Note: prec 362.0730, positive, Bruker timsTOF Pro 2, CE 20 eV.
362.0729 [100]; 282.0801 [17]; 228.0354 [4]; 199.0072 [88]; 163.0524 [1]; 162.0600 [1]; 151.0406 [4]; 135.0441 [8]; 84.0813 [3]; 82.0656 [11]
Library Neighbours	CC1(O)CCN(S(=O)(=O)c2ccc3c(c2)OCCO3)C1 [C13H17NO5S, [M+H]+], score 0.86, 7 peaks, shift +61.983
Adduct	[M+H]+
Formula	C14H19NO6S2
Groups	sulfone, sulfonamide, benzene ring, piperidine
Smiles	CS(=O)(=O)C1CCN(S(=O)(=O)c2ccc3c(c2)OCCO3)CC1
